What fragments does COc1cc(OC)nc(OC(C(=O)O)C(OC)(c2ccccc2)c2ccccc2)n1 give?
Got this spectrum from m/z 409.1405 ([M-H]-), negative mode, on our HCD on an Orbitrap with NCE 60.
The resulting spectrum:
41.9982 : 16, 65.0141 : 6, 65.9981 : 80, 79.0298 : 9 <C4H3N2->, 93.0090 : 7 <C4HN2O->, 123.0196 : 8 <C5H3N2O2->, 124.0275 : 13 <C5H4N2O2->, 155.0458 : 21 <C6H7N2O3->, 165.0706 : 7 <C13H9->, 167.0862 : 12 <C13H11->, 195.0809 : 100 <C14H11O->, 243.0918 : 10
